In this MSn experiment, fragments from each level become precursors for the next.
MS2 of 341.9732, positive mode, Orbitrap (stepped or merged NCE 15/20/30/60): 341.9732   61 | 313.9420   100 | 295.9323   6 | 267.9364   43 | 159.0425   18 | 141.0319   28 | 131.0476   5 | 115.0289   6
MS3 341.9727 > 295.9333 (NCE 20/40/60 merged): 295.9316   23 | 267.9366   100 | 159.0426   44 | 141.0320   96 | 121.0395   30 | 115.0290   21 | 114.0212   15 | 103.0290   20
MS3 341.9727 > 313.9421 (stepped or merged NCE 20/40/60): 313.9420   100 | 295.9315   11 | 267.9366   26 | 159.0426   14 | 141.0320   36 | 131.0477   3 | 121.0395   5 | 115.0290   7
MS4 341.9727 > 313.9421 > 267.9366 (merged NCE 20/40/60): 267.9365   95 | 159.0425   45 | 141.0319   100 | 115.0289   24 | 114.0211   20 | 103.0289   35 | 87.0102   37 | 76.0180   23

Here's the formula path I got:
C11H9IN3O2+ -(C2H6O)-> C9H3IN3O+
C11H9IN3O2+ -(C2H4)-> C9H5IN3O2+ -(CH2O2)-> C8H3IN3+
adduct	[M+H]+
formula	C11H8IN3O2
smiles	CCOC(=O)c1nc2c(C#N)cccn2c1I
